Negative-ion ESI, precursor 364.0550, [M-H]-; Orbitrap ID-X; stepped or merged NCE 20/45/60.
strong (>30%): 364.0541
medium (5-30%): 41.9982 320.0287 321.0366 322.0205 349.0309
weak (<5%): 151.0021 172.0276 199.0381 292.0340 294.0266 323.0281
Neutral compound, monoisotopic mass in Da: 365.0634. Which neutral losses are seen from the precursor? CH3 (a methyl radical) to 349.0309. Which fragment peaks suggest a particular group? 41.9982 = cyanate. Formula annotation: C19H12FN3O2S. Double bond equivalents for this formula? 15. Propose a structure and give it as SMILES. CC1=NN=C(c2cc3c(F)cccc3s2)c2cc3oc(=O)[nH]c3cc2C1. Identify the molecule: Afizagabar.
